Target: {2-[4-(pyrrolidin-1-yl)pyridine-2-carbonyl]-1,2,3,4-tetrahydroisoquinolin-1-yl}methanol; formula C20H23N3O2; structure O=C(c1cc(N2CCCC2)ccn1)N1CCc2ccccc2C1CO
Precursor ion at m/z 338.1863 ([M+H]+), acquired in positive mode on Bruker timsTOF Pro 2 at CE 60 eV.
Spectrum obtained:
147.0929   1.00 = C9H11N2+, 145.0781   0.04 = C9H9N2+, 132.0688   0.06 = C8H8N2+, 130.0666   0.15 = C9H8N+, 129.0711   0.10 = C10H9+, 128.0629   0.11 = C10H8+, 127.0548   0.06 = C10H7+, 121.0782   0.06 = C7H9N2+, 120.0818   0.14 = C8H10N+, 119.0610   0.08 = C7H7N2+, 118.0659   0.05 = C8H8N+, 117.0708   0.08 = C9H9+, 105.0457   0.08 = C6H5N2+, 103.0551   0.05 = C8H7+, 91.0552   0.07 = C7H7+, 80.0504   0.04 = C5H6N+
Ion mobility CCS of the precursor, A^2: 185.7
